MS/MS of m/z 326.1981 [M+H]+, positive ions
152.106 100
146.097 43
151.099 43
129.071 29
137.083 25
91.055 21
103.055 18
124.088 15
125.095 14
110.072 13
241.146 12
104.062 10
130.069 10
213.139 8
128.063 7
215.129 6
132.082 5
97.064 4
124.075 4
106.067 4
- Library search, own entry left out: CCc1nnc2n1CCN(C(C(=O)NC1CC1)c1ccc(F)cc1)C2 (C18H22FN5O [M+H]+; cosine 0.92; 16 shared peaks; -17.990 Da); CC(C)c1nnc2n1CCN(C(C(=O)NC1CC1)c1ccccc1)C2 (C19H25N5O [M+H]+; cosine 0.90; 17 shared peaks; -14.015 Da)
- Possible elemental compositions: C18H23N5O (+1.7 ppm), C18H31NS2 (+3.2 ppm), C11H28N5O4P (+9.0 ppm); 21 CHNOPSFCl formulas within 10 ppm
- Give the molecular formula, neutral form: C18H23N5O
- Double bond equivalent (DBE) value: 10
- Inferred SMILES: CCc1nnc2n1CCN(C(C(=O)NC1CC1)c1ccccc1)C2
- Name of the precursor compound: N-cyclopropyl-2-{3-ethyl-5H,6H,7H,8H-[1,2,4]triazolo[4,3-a]pyrazin-7-yl}-2-phenylacetamide
- Which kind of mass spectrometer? Bruker timsTOF Pro 2
- Which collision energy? 40 eV
- CCS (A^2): 178.5
